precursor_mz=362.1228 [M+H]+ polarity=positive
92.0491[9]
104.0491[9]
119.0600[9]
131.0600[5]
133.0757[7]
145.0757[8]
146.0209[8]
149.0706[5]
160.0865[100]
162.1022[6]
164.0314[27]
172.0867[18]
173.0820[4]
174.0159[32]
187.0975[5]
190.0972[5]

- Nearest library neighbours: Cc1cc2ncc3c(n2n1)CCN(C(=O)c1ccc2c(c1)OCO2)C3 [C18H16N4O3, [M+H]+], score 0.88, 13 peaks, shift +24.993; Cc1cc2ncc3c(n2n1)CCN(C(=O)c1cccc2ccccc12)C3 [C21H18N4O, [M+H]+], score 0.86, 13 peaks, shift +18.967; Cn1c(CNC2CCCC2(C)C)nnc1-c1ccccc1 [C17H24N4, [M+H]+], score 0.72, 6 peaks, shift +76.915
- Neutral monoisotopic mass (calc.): 361.1150
- What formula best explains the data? C17H14F3N5O
- SMILES: FC(F)(F)c1ccc(C(=O)N2CCc3c(cnc4cc(C)nn34)C2)cn1
- Instrument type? Orbitrap ID-X
- CE: 60% (normalized)
